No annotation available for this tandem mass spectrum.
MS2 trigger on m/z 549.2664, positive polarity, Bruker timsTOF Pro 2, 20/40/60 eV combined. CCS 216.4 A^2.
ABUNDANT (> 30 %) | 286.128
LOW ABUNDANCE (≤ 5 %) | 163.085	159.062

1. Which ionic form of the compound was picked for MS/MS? [2M+Na]+
2. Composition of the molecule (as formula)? C12H17N5O2
3. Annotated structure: Cc1noc(C)c1CN(C)C(=O)NCc1cc[nH]n1
